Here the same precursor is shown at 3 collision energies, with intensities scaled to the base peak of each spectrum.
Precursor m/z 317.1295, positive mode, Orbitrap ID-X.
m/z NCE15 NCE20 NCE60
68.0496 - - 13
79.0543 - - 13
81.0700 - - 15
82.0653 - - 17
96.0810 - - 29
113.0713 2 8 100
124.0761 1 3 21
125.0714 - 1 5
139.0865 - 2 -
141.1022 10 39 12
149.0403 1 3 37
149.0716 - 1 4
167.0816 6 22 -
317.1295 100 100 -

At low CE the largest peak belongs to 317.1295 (C17H18FN2O3+); by high CE, 113.0713 (C5H9N2O+) is largest.
1. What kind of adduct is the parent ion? [M+H]+
2. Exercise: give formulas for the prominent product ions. 167.0816 C8H11N2O2+; 149.0403 C9H6FO+; 141.1022 C7H13N2O+; 124.0761 C7H10NO+; 113.0713 C5H9N2O+; 96.0810 C6H10N+; 82.0653 C5H8N+; 81.0700 C6H9+
3. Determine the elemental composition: C17H17FN2O3
4. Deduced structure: C1C(=O)NCC12CCN(C(=O)Cc1coc3cc(F)ccc13)C2
